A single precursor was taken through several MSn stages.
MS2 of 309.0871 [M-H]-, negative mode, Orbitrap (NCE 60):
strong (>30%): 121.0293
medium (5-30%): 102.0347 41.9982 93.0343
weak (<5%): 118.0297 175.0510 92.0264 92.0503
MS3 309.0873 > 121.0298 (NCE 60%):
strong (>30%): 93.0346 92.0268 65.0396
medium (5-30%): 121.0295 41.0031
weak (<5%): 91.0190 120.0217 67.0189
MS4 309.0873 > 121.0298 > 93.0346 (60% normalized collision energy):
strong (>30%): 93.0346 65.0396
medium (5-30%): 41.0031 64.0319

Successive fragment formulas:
C17H13N2O4- -(C10H8N2O2)-> C7H5O2- -(CO)-> C6H5O-
Formula: C17H14N2O4
Class: Organoheterocyclic compounds > Benzodiazepines > 1,4-benzodiazepines
Smiles: CN1C(=O)c2ccccc2NC(=O)C12OC2c1cccc(O)c1
Name: (-)-Cyclopenol
Reported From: Penicillium sclerotiorum, Penicillium hirsutum, Penicillium fructigenum and others
